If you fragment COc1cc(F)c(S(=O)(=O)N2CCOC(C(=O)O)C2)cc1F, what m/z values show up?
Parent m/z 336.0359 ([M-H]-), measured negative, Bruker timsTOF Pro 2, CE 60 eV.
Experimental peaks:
m/z	Relative intensity	Annotation
77.965	51	NO2S-
92.006	145	C6HF-
108.002	32	C6HFO-
110.018	79	C6H3FO-
112.013	629	C6H2F2-
123.022	36
123.026	75	C7H4FO-
126.013	33
128.008	1000	C6H2F2O-
142.024	43	C7H4F2O-
143.018	233
143.031	57	C7H5F2O-
144.004	73
149.029	140
175.974	66
218.010	53
CCS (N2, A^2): 159.1
